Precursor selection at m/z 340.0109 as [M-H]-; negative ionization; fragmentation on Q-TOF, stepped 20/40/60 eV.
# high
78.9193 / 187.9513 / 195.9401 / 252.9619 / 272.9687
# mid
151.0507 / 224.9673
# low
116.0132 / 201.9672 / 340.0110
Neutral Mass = 341.0175
Formula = C13H13BrFN3O2
Precursor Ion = C13H12BrFN3O2-
Fragments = 272.9687 C9H7BrFN2O2-, 252.9619 C9H6BrN2O2-, 224.9673 C8H6BrN2O-, 195.9401 C7H3BrNO-, 187.9513 C6H4BrFN-, 151.0507 C7H7N2O2-, 78.9193 Br-
Smiles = c1(F)ccc(Br)cc1NC(=O)C(=O)N(C)C(C)CC#N
